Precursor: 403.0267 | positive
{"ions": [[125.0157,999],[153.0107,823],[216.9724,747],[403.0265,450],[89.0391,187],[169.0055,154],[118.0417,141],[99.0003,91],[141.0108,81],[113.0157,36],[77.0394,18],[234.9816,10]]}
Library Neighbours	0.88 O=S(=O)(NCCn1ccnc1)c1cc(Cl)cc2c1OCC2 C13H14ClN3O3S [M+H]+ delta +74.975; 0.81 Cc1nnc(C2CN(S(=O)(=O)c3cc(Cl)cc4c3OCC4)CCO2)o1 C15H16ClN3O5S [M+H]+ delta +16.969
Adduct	[M+H]+
Formula	C17H11ClN4O4S
Rdbe	14
Smiles	N#Cc1cccc(-c2nnc(NS(=O)(=O)c3cc(Cl)cc4c3OCC4)o2)c1
Instrument	Bruker timsTOF Pro 2
Collision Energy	stepped 20/40/60 eV
Ccs	196.2
